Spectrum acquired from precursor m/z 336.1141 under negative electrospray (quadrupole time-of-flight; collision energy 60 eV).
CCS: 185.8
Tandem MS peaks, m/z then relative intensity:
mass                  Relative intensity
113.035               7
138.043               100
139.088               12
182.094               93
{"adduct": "[M-H]-", "neutral_mass": "337.1209", "precursor_ion": "C14H18N5O3S-", "fragments": "182.094 C8H12N3O2-, 139.088 C7H11N2O-, 113.035 C4H5N2O2-", "formula": "C14H19N5O3S", "rdbe": "8", "smiles": "Cc1nc(NC(=O)N2CCC3(CC2)NC(=O)N(C)C3=O)sc1C"}
